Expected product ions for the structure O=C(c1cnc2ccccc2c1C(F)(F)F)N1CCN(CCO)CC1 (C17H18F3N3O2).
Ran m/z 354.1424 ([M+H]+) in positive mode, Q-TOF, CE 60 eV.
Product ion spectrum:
**+ [0-5%]** 154.0302 / 146.0405
**++ [5-30%]** 224.0324 [C11H5F3NO+] / 169.0265
**+++ [30-100%]** 196.0375 [C10H5F3N+] / 176.0312 [C10H4F2N+]
Ion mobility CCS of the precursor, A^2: 182.4
